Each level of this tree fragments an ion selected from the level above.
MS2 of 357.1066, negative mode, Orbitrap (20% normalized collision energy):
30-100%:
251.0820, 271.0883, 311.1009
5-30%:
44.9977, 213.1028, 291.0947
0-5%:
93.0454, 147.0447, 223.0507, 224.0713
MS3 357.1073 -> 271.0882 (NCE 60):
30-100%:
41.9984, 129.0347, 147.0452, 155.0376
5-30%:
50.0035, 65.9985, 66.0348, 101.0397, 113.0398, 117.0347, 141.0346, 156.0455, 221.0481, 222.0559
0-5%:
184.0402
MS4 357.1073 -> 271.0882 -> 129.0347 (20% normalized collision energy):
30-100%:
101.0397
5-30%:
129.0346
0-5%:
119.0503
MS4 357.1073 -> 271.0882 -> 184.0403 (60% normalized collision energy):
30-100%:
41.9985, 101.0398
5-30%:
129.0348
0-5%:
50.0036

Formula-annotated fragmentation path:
C16H16F3N2O4- -(CH4F2O2)-> C15H12FN2O2- -(C6H7FN2O)-> C9H5O-
Ion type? [M+HCOO]-
Q: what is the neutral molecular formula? C15H15F3N2O2
Title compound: rac-(2R,3R)-N-(3-cyanopropyl)-2-(trifluoromethyl)-3,4-dihydro-2H-1-benzopyran-3-carboxamide
Elucidated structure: N#CCCCNC(=O)C1Cc2ccccc2OC1C(F)(F)F
